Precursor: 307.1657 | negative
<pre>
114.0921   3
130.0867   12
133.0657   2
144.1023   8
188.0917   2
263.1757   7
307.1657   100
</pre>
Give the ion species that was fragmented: [M-H]-
Q: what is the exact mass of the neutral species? 308.1736
Possible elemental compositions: C11H25ClN6O2 (+0.7 ppm), C16H24N2O4 (-2.0 ppm), C16H27ClF2O (+3.7 ppm), C15H27F2O2P (+4.2 ppm); 10 CHNOPSFCl formulas within 5 ppm
What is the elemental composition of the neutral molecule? C16H24N2O4
Annotate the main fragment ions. 263.1757 C15H23N2O2-, 144.1023 C7H14NO2-, 130.0867 C6H12NO2-
Identify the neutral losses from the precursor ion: CO2 (carbon dioxide) to 263.1757
Ring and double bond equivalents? 6
Biosynthetic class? Amino acids and Peptides / Small peptides / Dipeptides
Identify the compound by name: Bestatin
Structure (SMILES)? C(=O)(O)C(CC(C)C)NC(=O)C(O)C(N)Cc1ccccc1
Which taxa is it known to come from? Streptomyces olivoreticuli, Streptomyces abikoensis
Instrument: Orbitrap ID-X
CE: 20% (normalized)
